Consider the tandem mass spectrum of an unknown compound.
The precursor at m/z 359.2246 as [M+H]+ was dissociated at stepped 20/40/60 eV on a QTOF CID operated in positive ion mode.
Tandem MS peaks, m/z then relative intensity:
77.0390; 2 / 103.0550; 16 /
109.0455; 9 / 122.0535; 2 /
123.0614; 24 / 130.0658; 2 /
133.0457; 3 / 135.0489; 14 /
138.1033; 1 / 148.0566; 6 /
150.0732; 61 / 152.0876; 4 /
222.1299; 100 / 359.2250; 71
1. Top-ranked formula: C20H27FN4O
2. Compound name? 2-(3-fluorophenyl)-5,5-dimethyl-4-({5H,6H,7H,8H,9H-[1,2,4]triazolo[4,3-a]azepin-3-yl}methyl)morpholine
3. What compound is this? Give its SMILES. CC1(C)COC(c2cccc(F)c2)CN1Cc1nnc2n1CCCCC2
